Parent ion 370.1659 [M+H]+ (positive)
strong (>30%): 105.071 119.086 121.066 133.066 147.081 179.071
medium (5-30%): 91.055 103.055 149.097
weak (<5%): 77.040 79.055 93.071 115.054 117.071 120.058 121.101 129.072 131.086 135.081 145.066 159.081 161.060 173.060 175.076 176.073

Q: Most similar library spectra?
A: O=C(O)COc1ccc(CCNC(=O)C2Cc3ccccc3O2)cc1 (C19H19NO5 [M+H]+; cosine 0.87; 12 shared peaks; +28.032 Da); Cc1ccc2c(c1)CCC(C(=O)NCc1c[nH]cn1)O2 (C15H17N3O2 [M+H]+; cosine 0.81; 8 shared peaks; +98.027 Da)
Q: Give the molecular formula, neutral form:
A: C21H23NO5
Q: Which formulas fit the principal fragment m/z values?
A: 179.071 C10H11O3+; 147.081 C10H11O+; 119.086 C9H11+
Q: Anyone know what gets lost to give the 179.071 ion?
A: C11H13NO2
Q: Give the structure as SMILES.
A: Cc1cc2c(cc1C)OC(C(=O)NCCc1ccc(OCC(=O)O)cc1)C2
Q: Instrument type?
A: Bruker timsTOF Pro 2
Q: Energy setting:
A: 40 eV
Q: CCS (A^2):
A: 187.0
